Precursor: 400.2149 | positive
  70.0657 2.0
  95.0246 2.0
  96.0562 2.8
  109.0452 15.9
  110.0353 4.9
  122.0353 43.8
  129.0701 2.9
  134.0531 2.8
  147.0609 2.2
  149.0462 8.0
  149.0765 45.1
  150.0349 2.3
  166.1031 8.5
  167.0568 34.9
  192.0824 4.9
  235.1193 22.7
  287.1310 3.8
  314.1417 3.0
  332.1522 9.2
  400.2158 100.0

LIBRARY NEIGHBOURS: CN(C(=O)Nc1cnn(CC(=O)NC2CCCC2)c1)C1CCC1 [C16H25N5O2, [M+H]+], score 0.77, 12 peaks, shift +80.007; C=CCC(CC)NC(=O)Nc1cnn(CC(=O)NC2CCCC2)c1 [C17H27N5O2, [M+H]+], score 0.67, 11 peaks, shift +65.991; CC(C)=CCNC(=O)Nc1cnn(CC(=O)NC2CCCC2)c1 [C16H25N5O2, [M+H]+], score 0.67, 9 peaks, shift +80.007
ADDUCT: [M+H]+
NEUTRAL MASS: 399.2071
CANDIDATE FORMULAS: C23H30ClN3O (-0.3 ppm), C13H28ClF2N9O (+0.7 ppm), C21H26FN5O2 (+1.4 ppm); 60 CHNOPSFCl formulas within 10 ppm
FORMULA: C21H26FN5O2
FRAGMENTS: 167.0568 C6H7N4O2+, 149.0765 C10H10F+, 122.0353 C5H4N3O+
GROUPS: amide, urea, benzene ring, pyrrolidine, pyrazole, aryl fluoride
NAME: N-{1-[(cyclopentylcarbamoyl)methyl]-1H-pyrazol-4-yl}-2-(4-fluorophenyl)pyrrolidine-1-carboxamide
SMILES: O=C(Cn1cc(NC(=O)N2CCCC2c2ccc(F)cc2)cn1)NC1CCCC1
INSTRUMENT: Bruker timsTOF Pro 2
COLLISION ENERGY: 20/40/60 eV combined
CCS: 208.5
